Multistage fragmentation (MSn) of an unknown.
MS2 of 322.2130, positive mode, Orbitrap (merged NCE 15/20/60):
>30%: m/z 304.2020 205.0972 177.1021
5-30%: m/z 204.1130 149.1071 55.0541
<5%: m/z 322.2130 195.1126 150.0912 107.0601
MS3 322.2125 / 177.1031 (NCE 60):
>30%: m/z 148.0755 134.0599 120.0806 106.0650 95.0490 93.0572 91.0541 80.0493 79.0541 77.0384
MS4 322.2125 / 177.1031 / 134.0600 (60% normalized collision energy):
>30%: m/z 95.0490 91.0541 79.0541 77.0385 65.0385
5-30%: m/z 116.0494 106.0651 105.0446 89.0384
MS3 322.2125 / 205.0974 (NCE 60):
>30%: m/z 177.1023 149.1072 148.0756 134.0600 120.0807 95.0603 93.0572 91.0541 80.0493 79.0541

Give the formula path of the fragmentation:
C17H28N3O3+, minus C7H15NO2 gives C10H13N2O+, minus C2H5N gives C8H8NO+
C17H28N3O3+, minus C6H15NO gives C11H13N2O2+
{"adduct": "[M+H]+", "formula": "C17H27N3O3", "smiles": "CCC(C)C(CO)NC(=O)Cn1nc2c(cc1=O)CCCCC2"}
